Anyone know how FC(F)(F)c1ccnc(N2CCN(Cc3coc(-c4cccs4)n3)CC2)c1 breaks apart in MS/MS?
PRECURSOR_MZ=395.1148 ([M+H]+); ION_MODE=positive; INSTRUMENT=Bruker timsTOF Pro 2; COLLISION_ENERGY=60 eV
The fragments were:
# m/z;Intensity;ion
189.0643;74;C8H8F3N2+
146.0219;36;C6H3F3N+
136.0222;30;
109.0113;1000;
